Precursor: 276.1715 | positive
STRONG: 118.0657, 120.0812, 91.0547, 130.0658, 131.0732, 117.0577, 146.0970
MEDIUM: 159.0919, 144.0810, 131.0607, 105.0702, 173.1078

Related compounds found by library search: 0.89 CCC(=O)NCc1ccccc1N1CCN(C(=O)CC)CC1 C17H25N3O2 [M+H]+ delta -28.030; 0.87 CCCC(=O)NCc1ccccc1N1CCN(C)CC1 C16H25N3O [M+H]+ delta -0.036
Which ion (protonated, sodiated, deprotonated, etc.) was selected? [M+H]+
Formula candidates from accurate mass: C8H21N9S (+0.6 ppm), C15H21N3O2 (+3.1 ppm), C14H26ClNO2 (-3.6 ppm), C10H22ClN7 (+6.2 ppm), C8H18FN9O (+8.7 ppm); 9 CHNOPSFCl formulas within 10 ppm
MolecularFormula: C15H21N3O2
Which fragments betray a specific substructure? 91.0547 = benzyl/tropylium
What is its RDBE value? 7
SMILES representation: CC(=O)NCc1ccccc1N1CCN(C(C)=O)CC1
Instrument: Bruker timsTOF Pro 2
CE: 60 eV
CCS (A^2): 163.8
